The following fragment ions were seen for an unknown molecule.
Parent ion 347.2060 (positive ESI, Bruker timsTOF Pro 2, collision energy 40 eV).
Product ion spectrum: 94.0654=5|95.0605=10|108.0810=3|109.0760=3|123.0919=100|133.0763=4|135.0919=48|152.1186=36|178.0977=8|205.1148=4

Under [M+H]+, neutral M equals 347.2060 - 1.0073 = 346.1987 Da.
Taking C16H25F3N4O from the 31 candidates at 10 ppm (+2.0 ppm error, RDBE 5).
Here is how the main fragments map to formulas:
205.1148 C9H15F2N2O+, loss of C7H11FN2
178.0977 C9H12N3O+, loss of C7H14F3N
152.1186 C8H14N3+, loss of C8H12F3NO
135.0919 C8H11N2+, loss of C8H15F3N2O
133.0763 C8H9N2+, loss of C8H17F3N2O
123.0919 C7H11N2+, loss of C9H15F3N2O
109.0760 C6H9N2+, loss of C10H17F3N2O
95.0605 C5H7N2+, loss of C11H19F3N2O
94.0654 C6H8N+, loss of C10H18F3N3O
Annotation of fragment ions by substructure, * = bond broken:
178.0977 *C(=O)N1CCC(c2cnn(C)c2)C1
152.1186 *N1CCC(c2cnn(C)c2)C1
135.0919 *CCC(C*)c1cnn(C)c1
133.0763 *CCC(C*)c1cnn(C)c1
Hence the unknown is Cn1cc(C2CCN(C(=O)NC(CC(C)(C)C)C(F)(F)F)C2)cn1, corresponding to C16H25F3N4O.
